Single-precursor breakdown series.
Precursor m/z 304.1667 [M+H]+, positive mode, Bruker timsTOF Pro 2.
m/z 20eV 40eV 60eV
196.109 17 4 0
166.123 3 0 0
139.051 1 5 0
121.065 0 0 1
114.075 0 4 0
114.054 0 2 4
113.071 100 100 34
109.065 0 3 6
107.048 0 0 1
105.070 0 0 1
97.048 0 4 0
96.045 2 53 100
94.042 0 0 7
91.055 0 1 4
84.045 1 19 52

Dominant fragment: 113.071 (C5H9N2O+) at low energy, 96.045 (C5H6NO+) at high energy.
- What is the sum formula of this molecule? C16H21N3O3
- Name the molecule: 3-[(5-methyl-1,2-oxazol-3-yl)methyl]-1-[2-(2-methylphenoxy)propyl]urea
- In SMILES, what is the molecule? Cc1cc(CNC(=O)NCC(C)Oc2ccccc2C)no1
